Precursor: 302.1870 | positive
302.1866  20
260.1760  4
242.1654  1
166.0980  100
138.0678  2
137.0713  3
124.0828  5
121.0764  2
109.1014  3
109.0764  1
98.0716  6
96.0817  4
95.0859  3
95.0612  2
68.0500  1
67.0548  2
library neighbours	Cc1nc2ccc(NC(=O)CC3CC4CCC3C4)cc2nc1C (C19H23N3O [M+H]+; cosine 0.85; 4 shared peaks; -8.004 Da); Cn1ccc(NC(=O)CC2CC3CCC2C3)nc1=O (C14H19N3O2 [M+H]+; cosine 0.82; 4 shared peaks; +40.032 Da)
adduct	[M+H]+
neutral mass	301.1790
formula	C17H23N3O2
fragments	260.1760 C15H22N3O+, 166.0980 C8H12N3O+, 137.0713 C7H9N2O+, 109.1014 C8H13+, 96.0817 C6H10N+, 95.0859 C7H11+
smiles	O=C1CC(c2noc(CC3CC4CCC3C4)n2)CN1C1CC1
instrument	Bruker timsTOF Pro 2
collision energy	20/40/60 eV combined
ccs	179.9
